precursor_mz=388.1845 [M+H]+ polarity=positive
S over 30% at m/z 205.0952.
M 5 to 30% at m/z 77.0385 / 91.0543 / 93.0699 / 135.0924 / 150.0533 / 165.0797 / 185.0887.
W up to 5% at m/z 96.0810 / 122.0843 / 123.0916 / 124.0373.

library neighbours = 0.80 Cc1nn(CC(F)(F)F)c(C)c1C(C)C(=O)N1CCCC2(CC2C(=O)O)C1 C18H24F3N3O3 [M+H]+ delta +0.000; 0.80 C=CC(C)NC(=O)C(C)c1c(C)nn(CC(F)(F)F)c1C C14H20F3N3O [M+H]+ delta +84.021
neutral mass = 387.1770
formula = C18H24F3N3O3
smiles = Cc1nn(CC(F)(F)F)c(C)c1C(C)C(=O)NC1CC2CC(C(=O)O)CC21
instrument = Bruker timsTOF Pro 2
collision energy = 60 eV
ccs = 180.6
